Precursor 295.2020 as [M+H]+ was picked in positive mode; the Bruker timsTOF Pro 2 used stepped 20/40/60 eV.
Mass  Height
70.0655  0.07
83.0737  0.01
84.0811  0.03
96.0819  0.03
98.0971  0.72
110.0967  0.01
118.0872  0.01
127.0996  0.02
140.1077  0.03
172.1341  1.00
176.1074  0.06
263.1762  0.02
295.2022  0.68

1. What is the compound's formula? C16H26N2O3
2. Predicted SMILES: COCC(O)CN1CCC(Nc2cccc(OC)c2)CC1
3. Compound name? 1-methoxy-3-{4-[(3-methoxyphenyl)amino]piperidin-1-yl}propan-2-ol
